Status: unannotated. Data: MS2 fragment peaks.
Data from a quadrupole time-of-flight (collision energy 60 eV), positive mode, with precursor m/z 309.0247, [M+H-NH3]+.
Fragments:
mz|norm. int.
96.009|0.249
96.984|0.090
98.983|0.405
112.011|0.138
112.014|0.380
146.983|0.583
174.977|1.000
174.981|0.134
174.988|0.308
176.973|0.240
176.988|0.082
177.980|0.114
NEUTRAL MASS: 325.0430
PRECURSOR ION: C14H8ClF2N2O2+
FRAGMENTS: 174.977 C7H2ClF2O+; 146.983 C6H2ClF2+; 112.011 C6H2F2+
FORMULA: C14H10ClF2N3O2
RDBE: 10
GROUPS: amide, urea, benzene ring, aryl fluoride, aryl chloride
SMILES: NC(=O)Nc1cccc(NC(=O)c2cc(F)c(F)cc2Cl)c1
NAME: N-[3-(carbamoylamino)phenyl]-2-chloro-4,5-difluorobenzamide
